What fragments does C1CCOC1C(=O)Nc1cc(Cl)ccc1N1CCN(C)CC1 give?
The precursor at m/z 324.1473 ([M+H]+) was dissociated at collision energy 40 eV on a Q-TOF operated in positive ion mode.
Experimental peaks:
mz,intensity,formula
71.050,67,C4H7O+
169.054,33,C8H10ClN2+
179.038,40,C9H8ClN2+
192.045,23,
226.111,92,C11H17ClN3+
234.080,34,C12H13ClN3+
235.088,100,
324.148,34,C16H23ClN3O2+
